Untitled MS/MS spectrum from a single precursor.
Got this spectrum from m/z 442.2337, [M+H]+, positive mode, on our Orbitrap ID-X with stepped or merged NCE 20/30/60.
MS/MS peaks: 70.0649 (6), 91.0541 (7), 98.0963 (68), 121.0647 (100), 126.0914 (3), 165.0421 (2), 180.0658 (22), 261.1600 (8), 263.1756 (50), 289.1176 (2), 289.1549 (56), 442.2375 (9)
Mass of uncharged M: 441.2264
Give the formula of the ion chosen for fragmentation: C24H32N3O5+
For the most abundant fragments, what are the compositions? 289.1549 C16H21N2O3+, 263.1756 C15H23N2O2+, 261.1600 C15H21N2O2+, 180.0658 C9H10NO3+, 121.0647 C8H9O+, 98.0963 C6H12N+, 91.0541 C7H7+, 70.0649 C4H8N+
Note: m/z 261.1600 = C15H21N2O2+
Loss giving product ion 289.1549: C8H11NO2
What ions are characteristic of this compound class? 91.0541 = benzyl/tropylium
What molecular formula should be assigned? C24H31N3O5
Compute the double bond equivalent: 11
Substructure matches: amide; methoxy; urea; benzene ring; piperidine
Best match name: N1-(3,5-DIMETHOXYPHENYL)-N3-[(3-METHOXYPHENYL)METHYL]-3-METHYLPIPERIDINE-1,3-DICARBOXAMIDE
Candidate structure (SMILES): COc1cccc(CNC(=O)C2(C)CCCN(C(=O)Nc3cc(OC)cc(OC)c3)C2)c1
